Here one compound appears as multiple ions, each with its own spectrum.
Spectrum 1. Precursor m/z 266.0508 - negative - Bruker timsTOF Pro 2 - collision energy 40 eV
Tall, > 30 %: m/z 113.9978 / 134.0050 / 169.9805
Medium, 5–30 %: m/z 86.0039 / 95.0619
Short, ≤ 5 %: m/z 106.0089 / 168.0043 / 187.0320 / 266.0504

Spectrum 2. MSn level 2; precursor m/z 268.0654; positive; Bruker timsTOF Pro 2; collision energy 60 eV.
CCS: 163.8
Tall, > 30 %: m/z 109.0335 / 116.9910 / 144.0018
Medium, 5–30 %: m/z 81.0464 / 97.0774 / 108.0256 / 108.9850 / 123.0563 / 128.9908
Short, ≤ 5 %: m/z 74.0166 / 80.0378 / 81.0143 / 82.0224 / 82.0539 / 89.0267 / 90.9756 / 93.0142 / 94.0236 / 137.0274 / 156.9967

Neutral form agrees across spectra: 267.0581 from 266.0508 as [M-H]-; 267.0581 from 268.0654 as [M+H]+.
Suggest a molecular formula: C12H11ClFN3O. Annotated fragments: from the [M-H]- precursor, 134.0050 C7HFNO-, 95.0619 C5H7N2-, 86.0039 C6N-. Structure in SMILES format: Cc1cc(C(=O)Nc2ccc(F)c(Cl)c2)n(C)n1. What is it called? N-(3-chloro-4-fluorophenyl)-1,3-dimethyl-1H-pyrazole-5-carboxamide.
